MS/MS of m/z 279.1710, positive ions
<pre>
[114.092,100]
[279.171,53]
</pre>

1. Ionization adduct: [M+H]+
2. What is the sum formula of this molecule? C15H22N2O3
3. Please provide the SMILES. COc1ccccc1NC(=O)CCN1CCC(O)CC1
4. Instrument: Bruker timsTOF Pro 2
5. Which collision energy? 20 eV
6. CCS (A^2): 171.7
